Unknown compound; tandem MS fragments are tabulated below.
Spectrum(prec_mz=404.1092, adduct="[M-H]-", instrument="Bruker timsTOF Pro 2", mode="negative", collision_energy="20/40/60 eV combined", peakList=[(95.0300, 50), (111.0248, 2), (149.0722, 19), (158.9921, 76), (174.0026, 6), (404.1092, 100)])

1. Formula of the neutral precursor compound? C19H20FN3O4S
2. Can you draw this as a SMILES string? C1(C(=O)Nc2ccc(NC(C)=O)cc2)CCCN1S(=O)(=O)c1ccc(F)cc1
